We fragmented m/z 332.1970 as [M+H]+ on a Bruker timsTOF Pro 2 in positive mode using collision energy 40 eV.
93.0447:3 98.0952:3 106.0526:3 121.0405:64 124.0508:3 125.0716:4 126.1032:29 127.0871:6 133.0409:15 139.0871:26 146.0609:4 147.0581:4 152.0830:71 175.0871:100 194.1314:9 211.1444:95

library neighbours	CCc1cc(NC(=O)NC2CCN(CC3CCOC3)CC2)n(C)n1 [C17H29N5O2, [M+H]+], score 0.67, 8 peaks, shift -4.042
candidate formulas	C18H25N3O3 (+0.4 ppm), C11H25N9OS (-1.7 ppm), C16H30NO4P (-4.6 ppm), C11H22FN9O2 (+5.1 ppm), C18H25F4N (-7.8 ppm); 24 CHNOPSFCl formulas within 10 ppm
formula	C18H25N3O3
fragments	175.0871 C10H11N2O+; 152.0830 C7H10N3O+; 121.0405 C6H5N2O+
smiles	N(C(=O)c1ccc(NCC2CC2)nc1)C1CC(O)C12CCOCC2
